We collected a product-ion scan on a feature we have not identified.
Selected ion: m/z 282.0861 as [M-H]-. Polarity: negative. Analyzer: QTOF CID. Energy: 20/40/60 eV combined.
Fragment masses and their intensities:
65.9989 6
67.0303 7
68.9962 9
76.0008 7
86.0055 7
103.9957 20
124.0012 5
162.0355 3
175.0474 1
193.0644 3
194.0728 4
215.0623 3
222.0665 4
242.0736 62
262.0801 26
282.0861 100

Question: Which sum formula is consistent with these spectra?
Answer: C13H12F3N3O
Question: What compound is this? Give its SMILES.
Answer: O=C(NCC(F)(F)F)c1ccc(Cn2cccn2)cc1
